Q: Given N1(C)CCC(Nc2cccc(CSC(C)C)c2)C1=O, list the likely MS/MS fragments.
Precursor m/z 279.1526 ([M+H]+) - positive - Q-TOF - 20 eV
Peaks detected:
# Intense
146.097 / 175.123 / 203.118
# Moderate
96.044 / 144.081 / 172.077
# Faint
96.048 / 185.107
